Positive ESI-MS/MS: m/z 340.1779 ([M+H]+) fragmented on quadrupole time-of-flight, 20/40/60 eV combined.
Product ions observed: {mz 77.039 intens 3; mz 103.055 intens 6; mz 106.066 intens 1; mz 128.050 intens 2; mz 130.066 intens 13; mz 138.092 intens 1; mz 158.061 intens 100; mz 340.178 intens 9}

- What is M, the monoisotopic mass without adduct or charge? 339.1695
- Assign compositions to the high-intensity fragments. 158.061 C10H8NO+, 130.066 C9H8N+, 77.039 C6H5+
- Fragment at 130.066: C9H8N+
- What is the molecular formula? C18H21N5O2
- Detected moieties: amide; methoxy; benzene ring; indole
- Name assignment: 3-[1-(2-methoxyethyl)-1H,4H,5H,6H,7H-[1,2,3]triazolo[4,5-c]pyridine-5-carbonyl]-1-methyl-1H-indole
- Annotated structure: COCCn1nnc2c1CCN(C(=O)c1cn(C)c3ccccc13)C2
